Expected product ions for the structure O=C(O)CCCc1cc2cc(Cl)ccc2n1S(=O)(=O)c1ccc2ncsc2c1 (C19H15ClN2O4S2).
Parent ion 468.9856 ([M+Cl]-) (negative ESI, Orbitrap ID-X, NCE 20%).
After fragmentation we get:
-----
(190.0421,8) C11H9ClN-
(197.9680,45) C7H4NO2S2-
(297.0251,12)
(369.0448,24)
(433.0070,100) C19H14ClN2O4S2-
-----
